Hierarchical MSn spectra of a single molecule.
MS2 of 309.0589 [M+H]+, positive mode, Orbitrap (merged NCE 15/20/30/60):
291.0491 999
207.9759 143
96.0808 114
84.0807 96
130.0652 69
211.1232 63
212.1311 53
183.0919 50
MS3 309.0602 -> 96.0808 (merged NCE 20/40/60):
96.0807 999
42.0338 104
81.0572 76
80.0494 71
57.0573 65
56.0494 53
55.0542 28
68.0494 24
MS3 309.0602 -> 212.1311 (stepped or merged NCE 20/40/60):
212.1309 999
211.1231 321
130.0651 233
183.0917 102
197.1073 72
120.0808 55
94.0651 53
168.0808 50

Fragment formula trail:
C14H18BrN2O+ -(C8H8BrNO)-> C6H10N+
C14H18BrN2O+ -(BrH2O)-> C14H16N2+
Question: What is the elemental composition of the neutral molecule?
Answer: C14H17BrN2O
Question: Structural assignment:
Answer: CN1CCCC1C(O)c1c[nH]c2ccc(Br)cc12
Question: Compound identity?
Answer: (S)-(5-bromo-1H-indol-3-yl)((R)-1-methylpyrrolidin-2-yl)methanol
